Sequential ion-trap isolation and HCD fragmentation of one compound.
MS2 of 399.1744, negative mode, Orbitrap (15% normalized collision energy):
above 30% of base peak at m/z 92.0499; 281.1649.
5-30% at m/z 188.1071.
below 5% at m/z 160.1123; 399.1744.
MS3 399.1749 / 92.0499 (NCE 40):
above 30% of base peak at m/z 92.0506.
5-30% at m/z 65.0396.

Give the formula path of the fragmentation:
C22H27N2O3S-, minus C16H21NO3S gives C6H6N-
1. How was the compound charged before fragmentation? [M-H]-
2. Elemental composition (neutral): C22H28N2O3S
3. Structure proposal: c1ccccc1NC(=O)N(Cc1ccc(C(C)(C)C)cc1)C1CCS(=O)(=O)C1
